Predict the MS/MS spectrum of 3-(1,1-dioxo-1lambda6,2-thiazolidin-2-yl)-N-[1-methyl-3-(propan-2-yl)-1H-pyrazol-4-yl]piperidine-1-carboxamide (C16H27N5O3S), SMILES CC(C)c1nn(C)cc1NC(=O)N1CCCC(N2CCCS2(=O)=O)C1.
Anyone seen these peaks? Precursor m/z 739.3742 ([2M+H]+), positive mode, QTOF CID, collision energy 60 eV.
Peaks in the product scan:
#	peak_mz	RelativeIntensity %
1	84.0811	3
2	96.0560	5
3	166.0981	65
4	205.1006	62
5	205.1110	8
6	370.1909	100
Ion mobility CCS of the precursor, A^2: 270.8
